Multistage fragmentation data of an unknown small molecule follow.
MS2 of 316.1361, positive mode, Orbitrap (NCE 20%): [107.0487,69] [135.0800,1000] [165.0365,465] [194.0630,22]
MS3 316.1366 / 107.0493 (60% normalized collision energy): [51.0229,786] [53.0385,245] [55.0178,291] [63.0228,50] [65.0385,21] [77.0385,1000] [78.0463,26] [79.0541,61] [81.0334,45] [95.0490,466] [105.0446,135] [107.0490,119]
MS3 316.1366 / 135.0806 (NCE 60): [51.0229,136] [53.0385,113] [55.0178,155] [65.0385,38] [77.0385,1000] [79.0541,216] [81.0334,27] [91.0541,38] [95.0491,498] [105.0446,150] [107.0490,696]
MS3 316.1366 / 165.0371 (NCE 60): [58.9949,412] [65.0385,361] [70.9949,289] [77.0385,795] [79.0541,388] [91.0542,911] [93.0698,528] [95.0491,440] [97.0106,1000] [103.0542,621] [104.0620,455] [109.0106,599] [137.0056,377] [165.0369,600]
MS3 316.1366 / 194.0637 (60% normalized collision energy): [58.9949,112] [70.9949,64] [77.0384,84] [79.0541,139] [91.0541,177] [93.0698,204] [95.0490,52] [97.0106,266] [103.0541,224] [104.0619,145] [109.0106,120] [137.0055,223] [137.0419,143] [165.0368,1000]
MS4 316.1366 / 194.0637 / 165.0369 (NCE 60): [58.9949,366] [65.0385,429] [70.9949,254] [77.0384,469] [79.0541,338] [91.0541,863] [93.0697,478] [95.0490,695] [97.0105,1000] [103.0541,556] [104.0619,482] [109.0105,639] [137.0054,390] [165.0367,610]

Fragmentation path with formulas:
C18H22NO2S+, minus C11H15NOS gives C7H7O+
C18H22NO2S+, minus C9H11NOS gives C9H11O+
C18H22NO2S+, minus C9H13NO gives C9H9OS+
C18H22NO2S+, minus C8H10O gives C10H12NOS+, minus CH3N gives C9H9OS+
ADDUCT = [M+H]+
FORMULA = C18H21NO2S
SMILES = c1cc(OCC)ccc1CNC(=O)c1cc2c(s1)CCCC2
